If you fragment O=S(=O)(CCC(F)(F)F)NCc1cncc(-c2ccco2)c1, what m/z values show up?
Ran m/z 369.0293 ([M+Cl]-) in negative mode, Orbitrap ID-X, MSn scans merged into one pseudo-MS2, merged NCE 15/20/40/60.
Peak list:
64.9698 100 HO2S-
333.0505 85 C13H12F3N2O3S-
237.0321 78
144.0447 63 C9H6NO-
63.9620 53 O2S-
219.0222 10
313.0453 6 C13H11F2N2O3S-
116.0501 4 C8H6N-
